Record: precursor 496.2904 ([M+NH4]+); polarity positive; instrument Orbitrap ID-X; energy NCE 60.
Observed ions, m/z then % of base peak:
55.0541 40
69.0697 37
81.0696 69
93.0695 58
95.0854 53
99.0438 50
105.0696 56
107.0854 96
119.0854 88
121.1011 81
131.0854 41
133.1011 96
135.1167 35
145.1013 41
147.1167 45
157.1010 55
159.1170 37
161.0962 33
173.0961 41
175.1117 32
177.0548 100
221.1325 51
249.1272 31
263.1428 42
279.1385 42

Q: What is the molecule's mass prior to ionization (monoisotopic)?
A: 478.2567
Q: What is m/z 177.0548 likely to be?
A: C10H9O3+
Q: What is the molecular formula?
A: C26H38O8
Q: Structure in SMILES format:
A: C=C1CC2C(C)(CCC(=O)O)C(C(C)(C)O)CCC2(C)C2(C(=O)OC)C(=O)C(C)(O)C(=O)C12C
